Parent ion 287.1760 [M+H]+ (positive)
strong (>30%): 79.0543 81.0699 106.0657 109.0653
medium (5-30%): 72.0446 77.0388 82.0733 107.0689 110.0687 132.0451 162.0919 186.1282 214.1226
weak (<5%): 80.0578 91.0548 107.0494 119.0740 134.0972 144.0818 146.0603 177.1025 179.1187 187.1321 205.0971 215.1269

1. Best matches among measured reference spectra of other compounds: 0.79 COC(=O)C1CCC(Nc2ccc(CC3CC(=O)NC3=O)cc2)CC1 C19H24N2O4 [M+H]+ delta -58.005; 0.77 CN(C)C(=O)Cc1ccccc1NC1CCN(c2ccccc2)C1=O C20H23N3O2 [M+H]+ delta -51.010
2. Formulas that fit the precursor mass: C9H24ClFN6O (+1.1 ppm), C17H22N2O2 (+2.1 ppm), C7H23FN8OS (-4.3 ppm), C11H24F2N2O4 (-5.9 ppm); 16 CHNOPSFCl formulas within 10 ppm
3. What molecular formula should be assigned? C17H22N2O2
4. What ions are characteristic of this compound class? 77.0388 = phenyl
5. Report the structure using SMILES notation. C1CC2C(C1)C2C(=O)Nc1ccc(CC(=O)N(C)C)cc1
6. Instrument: Bruker timsTOF Pro 2
7. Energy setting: 40 eV
8. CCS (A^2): 182.1
